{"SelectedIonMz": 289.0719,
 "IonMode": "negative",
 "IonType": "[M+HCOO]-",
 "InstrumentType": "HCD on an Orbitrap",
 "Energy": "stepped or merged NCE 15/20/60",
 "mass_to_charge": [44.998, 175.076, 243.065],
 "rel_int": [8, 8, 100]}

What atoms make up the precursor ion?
C15H13O6-
What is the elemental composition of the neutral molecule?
C14H12O4
Identify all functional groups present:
phenol; benzene ring
Identified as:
Oxyresveratrol
Inferred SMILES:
Oc1cc(O)cc(C=Cc2ccc(O)cc2O)c1
Reported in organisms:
Veratrum grandiflorum, Morus alba, Milicia excelsa, Maclura pomifera and 12 more
